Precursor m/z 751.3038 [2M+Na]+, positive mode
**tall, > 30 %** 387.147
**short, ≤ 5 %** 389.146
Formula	C17H24N4O3S
Precursor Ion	C34H48N8NaO6S2+
Rdbe	8
Instrument	Bruker timsTOF Pro 2
Collision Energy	40 eV
Ccs	274.6
